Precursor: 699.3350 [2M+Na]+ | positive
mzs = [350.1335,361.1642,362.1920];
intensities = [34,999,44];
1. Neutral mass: 338.1743
2. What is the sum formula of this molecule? C19H22N4O2
3. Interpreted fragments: 361.1642 C19H22N4NaO2+
4. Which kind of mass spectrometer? Bruker timsTOF Pro 2
5. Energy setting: 40 eV
6. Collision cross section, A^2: 271.1
